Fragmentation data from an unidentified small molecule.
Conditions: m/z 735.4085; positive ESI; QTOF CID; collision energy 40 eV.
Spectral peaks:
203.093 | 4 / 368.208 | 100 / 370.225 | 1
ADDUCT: [2M+H]+
PRECURSOR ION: C40H51N10O4+
FORMULA: C20H25N5O2
RDBE: 11
SMILES: c1(NC(=O)NC(C)CCc2ccc(O)cc2)cnc2c(cnn2C(C)C)c1
